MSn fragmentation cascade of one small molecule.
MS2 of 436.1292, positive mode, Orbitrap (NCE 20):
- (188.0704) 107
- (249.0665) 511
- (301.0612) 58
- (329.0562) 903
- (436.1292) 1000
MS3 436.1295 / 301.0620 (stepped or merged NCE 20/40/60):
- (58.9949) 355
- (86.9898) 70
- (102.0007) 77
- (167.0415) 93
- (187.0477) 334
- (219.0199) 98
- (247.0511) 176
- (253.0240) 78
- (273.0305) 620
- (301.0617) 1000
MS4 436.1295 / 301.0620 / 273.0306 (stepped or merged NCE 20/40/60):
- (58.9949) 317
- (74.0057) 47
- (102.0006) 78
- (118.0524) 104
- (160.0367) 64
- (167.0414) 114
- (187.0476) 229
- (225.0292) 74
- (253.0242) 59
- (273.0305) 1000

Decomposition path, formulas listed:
C21H21F3N3O2S+, minus C8H9NO gives C13H12F3N2OS+, minus C2H4 gives C11H8F3N2OS+
{"adduct": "[M+H]+", "formula": "C21H20F3N3O2S", "name": "2-(3-ethyl-4-oxo-2-{[3-(trifluoromethyl)phenyl]imino}-1,3-thiazolidin-5-yl)-N-(3-methylphenyl)acetamide", "smiles": "N(C(=O)CC1SC(=Nc2cccc(C(F)(F)F)c2)N(CC)C1=O)c1cccc(C)c1"}
